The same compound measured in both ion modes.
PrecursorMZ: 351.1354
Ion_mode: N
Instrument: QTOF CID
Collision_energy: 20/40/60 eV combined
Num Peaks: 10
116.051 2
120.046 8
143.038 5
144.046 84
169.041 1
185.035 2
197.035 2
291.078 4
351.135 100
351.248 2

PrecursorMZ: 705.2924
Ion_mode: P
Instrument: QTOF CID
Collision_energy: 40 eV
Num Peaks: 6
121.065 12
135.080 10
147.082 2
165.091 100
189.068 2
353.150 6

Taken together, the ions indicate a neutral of 352.1427 from 351.1354 as [M-H]-; 352.1426 from 705.2924 as [2M+H]+.
formula	C20H20N2O4
fragments	from the [M-H]- precursor, 291.078 C17H11N2O3-; 144.046 C9H6NO-; 143.038 C9H5NO-
name	N-[3-hydroxy-1-(4-methoxyphenyl)propyl]-1-oxo-1,2-dihydroisoquinoline-4-carboxamide
smiles	COc1ccc(C(CCO)NC(=O)c2c[nH]c(=O)c3ccccc23)cc1
